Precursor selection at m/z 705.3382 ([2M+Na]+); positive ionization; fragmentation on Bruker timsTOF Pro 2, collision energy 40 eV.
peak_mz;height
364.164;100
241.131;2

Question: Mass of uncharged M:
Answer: 341.1739
Question: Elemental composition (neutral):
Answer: C19H23N3O3
Question: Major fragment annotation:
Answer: 364.164 C19H23N3NaO3+
Question: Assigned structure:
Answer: c1ccc(CC2CCN(C(=O)NCC(=O)NCc3ccco3)C2)cc1
Question: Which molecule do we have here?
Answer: 2-[(3-benzylpyrrolidine-1-carbonyl)amino]-N-[(furan-2-yl)methyl]acetamide
